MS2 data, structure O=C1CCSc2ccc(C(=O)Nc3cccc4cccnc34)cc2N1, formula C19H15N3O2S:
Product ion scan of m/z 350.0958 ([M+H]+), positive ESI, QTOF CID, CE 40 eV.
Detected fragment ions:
(206.0276,100) = C10H8NO2S+,(178.0324,14) = C9H8NOS+,(332.0856,8) = C19H14N3OS+,(151.0212,6) = C8H7OS+,(208.0244,6),(150.0374,5) = C8H8NS+,(152.0180,5) = C7H6NOS+,(122.0062,5) = C6H4NS+
CCS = 186.9
